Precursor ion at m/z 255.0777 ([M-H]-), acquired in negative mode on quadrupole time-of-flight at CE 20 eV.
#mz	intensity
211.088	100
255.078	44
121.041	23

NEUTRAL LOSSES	CO2 (carbon dioxide) to 211.088
FORMULA	C14H12N2O3
SMILES	O=C(O)c1cccc(CNC(=O)c2ccccn2)c1
